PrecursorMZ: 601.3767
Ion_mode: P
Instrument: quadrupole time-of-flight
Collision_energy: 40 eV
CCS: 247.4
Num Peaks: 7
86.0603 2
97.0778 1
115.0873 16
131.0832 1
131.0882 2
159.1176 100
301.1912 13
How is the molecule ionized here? [2M+H]+. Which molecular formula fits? C18H24N2O2. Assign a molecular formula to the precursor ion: C36H49N4O4+. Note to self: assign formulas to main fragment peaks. 301.1912 C18H25N2O2+, 159.1176 C12H15+, 115.0873 C5H11N2O+. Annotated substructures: amide, lactam, benzene ring. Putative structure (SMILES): Cc1cc(C)cc(C2(C(=O)N3CCNC(=O)CC3)CCC2)c1.
